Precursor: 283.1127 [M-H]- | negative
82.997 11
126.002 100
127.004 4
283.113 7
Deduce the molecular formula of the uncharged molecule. C13H20N2O3S
SMILES: COC(CNC(=O)c1cc(C(N)=O)cs1)C(C)(C)C
Instrument: Bruker timsTOF Pro 2
Collision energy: stepped 20/40/60 eV
CCS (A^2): 172.4
